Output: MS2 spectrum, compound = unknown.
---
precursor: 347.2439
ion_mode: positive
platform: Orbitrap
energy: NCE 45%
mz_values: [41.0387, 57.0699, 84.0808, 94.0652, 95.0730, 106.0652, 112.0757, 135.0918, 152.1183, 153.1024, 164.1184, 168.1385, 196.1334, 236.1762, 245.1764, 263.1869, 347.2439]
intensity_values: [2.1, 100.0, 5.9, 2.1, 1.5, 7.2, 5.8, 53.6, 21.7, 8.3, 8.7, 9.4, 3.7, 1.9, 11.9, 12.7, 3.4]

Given [M+H]+, one obtains M = 347.2439 - 1.0073 = 346.2366 Da.
Candidates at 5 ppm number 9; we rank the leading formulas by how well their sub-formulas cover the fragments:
C19H30N4O2 -0.7 ppm, 100%
C12H27FN10O +3.7 ppm, 99%
C12H30N10S -2.7 ppm, 79%
C16H31FN4O3 -4.0 ppm, 63%
Result: C19H30N4O2 (-0.7 ppm, RDBE 7). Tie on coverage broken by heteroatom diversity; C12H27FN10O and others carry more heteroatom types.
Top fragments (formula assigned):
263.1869 C14H23N4O+, loss of C5H8O
245.1764 C14H21N4+, loss of C5H10O2
168.1385 C10H18NO+, loss of C9H13N3O
164.1184 C9H14N3+, loss of C10H17NO2
152.1183 C8H14N3+, loss of C11H17NO2
135.0918 C8H11N2+, loss of C11H20N2O2
57.0699 C4H9+, loss of C15H22N4O2; butyl cation
Fragment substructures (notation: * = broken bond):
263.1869 *N1CCCC(C(=O)NCc2cccc(N(C)C)n2)C1
168.1385 *C1CCCN(C(=O)C(C)(C)C)C1
152.1183 *NCc1cccc(N(C)C)n1
135.0918 *Cc1cccc(N(C)C)n1
The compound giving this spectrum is N-{[6-(dimethylamino)pyridin-2-yl]methyl}-1-(2,2-dimethylpropanoyl)piperidine-3-carboxamide, C19H30N4O2, SMILES CN(C)c1cccc(CNC(=O)C2CCCN(C(=O)C(C)(C)C)C2)n1.
